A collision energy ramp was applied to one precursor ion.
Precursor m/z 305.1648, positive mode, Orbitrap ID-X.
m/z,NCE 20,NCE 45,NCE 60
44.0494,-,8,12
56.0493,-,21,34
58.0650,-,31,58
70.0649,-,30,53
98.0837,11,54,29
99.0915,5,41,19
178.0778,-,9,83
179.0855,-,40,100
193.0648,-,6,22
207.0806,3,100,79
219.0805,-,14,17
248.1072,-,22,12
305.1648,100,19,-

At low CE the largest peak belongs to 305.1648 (C20H21N2O+); by high CE, 179.0855 (C14H11+) is largest.
ADDUCT: [M+H]+
FORMULA: C20H20N2O
NAME: 10-(4-methyl-1-piperazinyl)-5H-dibenzo[a,d]cyclohepten-5-one
SMILES: CN1CCN(c2cc3ccccc3c(=O)c3ccccc23)CC1
